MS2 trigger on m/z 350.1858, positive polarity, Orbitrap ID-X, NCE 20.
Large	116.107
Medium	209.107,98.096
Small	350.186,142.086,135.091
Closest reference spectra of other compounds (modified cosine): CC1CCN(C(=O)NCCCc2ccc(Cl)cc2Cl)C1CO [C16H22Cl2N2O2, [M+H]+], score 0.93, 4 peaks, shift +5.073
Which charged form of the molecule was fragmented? [M+H]+
Anyone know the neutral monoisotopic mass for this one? 349.1790
Formulas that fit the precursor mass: C11H21F2N9O2 (-0.3 ppm), C13H27N5O4S (+0.4 ppm), C13H24F5N3O2 (-1.0 ppm), C21H23N3O2 (-1.4 ppm), C12H25FN7O2P (-1.8 ppm); 19 CHNOPSFCl formulas within 5 ppm
What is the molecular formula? C21H23N3O2
Precursor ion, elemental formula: C21H24N3O2+
Which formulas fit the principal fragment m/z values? 209.107 C14H13N2+, 142.086 C7H12NO2+, 116.107 C6H14NO+, 98.096 C6H12N+
Functional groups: alcohol; urea; benzene ring; indole; piperidine
Q: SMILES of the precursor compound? CC1CCC(O)CN1C(=O)Nc1c(-c2ccccc2)[nH]c2ccccc12
